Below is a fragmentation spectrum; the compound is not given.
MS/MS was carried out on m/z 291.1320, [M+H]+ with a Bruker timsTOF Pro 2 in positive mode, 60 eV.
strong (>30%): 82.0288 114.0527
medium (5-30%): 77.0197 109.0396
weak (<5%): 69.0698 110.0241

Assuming [M+H]+, subtracting the adduct gives 291.1320 - 1.0073 = 290.1247 Da for the neutral.
There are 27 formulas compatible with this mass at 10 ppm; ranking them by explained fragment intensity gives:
C13H17F3N2O2 +1.8 ppm, 100%
C8H15FN8O3 -1.3 ppm, 95%
C11H14N8O2 +2.6 ppm, 95%
C10H18N4O6 +7.2 ppm, 95%
Discriminating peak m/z 77.0197: C13H17F3N2O2 explains as C3H3F2+; C11H14N8O2 has no candidate.
Record: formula C13H17F3N2O2; mass accuracy +1.8 ppm; RDBE 5; chosen by fragment support.
Key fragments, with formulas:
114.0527 C3H7F3N+, loss of C10H11NO2
110.0241 C5H4NO2+, loss of C8H14F3N
109.0396 C5H5N2O+, loss of C8H13F3O
82.0288 C4H4NO+, loss of C9H14F3NO
77.0197 C3H3F2+, loss of C10H15FN2O2
Fragment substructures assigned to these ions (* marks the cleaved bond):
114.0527 *N(*)CCC(F)(F)F
110.0241 *C(=O)Cc1ccon1
82.0288 *Cc1ccon1
Best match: N-cyclopentyl-2-(1,2-oxazol-3-yl)-N-(3,3,3-trifluoropropyl)acetamide (C13H17F3N2O2), SMILES O=C(Cc1ccon1)N(CCC(F)(F)F)C1CCCC1
Be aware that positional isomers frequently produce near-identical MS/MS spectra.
